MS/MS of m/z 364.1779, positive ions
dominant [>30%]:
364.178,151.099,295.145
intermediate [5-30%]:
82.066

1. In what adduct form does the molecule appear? [M+H]+
2. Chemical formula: C20H21N5O2
3. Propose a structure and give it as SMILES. c1cccc(Oc2ccc(NC(=O)CN3CCC(n4cncn4)C3)cc2)c1
4. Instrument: Bruker timsTOF Pro 2
5. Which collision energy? 20 eV
6. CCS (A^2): 199.3
